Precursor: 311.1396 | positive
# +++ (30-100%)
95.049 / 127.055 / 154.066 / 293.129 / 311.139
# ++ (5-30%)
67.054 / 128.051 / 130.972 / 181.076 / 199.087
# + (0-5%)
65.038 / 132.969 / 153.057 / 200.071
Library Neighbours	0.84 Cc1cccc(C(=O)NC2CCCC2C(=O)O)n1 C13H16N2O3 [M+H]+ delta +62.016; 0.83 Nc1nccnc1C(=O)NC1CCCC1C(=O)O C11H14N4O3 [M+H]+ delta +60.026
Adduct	[M+H]+
Formula	C18H18N2O3
Fragments	293.129 C18H17N2O2+, 154.066 C11H8N+, 95.049 C6H7O+
Smiles	O=C(NC1CCCC1C(=O)O)c1cccc(-c2ccccc2)n1
Name	(1R,2S)-2-(6-phenylpyridine-2-amido)cyclopentane-1-carboxylic acid
Instrument	Bruker timsTOF Pro 2
Collision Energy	20/40/60 eV combined
Ccs	176.1
